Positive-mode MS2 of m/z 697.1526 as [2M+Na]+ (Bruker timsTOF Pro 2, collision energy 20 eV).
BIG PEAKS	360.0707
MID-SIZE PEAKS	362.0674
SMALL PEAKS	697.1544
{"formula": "C16H19NO3S2"}
